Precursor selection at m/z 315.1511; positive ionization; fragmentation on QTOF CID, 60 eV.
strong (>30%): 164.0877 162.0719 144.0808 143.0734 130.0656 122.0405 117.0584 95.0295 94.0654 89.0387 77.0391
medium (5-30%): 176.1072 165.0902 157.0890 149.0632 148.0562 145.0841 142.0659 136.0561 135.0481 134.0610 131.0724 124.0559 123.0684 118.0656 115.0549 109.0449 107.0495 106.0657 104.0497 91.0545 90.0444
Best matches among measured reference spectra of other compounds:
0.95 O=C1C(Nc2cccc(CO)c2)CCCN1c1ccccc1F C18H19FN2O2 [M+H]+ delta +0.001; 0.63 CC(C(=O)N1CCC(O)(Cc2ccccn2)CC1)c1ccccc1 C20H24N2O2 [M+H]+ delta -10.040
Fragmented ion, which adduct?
[M+H]+
Candidate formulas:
C11H19FN8S (+0.3 ppm), C10H21ClF2N6O (+1.5 ppm), C18H19FN2O2 (+2.4 ppm), C16H24FO3P (-2.8 ppm); 40 CHNOPSFCl formulas within 10 ppm
Molecular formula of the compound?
C18H19FN2O2
Compute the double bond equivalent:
10
Which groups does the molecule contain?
lactam; alcohol; aniline nitrogen; benzene ring; aryl fluoride
Deduced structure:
O=C1C(Nc2cccc(CO)c2)CCCN1c1cccc(F)c1
